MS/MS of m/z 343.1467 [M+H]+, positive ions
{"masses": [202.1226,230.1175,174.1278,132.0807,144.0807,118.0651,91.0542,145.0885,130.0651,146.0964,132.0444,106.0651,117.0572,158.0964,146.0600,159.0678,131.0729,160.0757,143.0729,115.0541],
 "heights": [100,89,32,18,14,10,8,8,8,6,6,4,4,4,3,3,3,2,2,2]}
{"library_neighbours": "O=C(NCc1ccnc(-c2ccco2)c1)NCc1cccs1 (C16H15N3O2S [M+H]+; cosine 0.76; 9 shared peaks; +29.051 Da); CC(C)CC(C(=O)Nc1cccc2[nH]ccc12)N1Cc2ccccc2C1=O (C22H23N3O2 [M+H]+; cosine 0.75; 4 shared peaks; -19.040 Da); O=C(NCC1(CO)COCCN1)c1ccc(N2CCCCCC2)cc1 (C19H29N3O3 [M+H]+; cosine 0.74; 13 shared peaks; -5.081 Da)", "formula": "C19H22N2O2S", "precursor_ion": "C19H23N2O2S+", "fragments": "230.1175 C14H16NO2+, 202.1226 C13H16NO+, 174.1278 C12H16N+", "groups": "amide, lactam, benzene ring, thiophene", "smiles": "CCC(C(=O)NCc1cccs1)N1C(=O)CCCc2ccccc21", "name": "2-(2-OXO-2,3,4,5-TETRAHYDRO-1H-1-BENZAZEPIN-1-YL)-N-[(THIOPHEN-2-YL)METHYL]BUTANAMIDE", "instrument": "Orbitrap ID-X, MSn scans merged into one pseudo-MS2", "collision_energy": "merged NCE 15/20/40/60"}
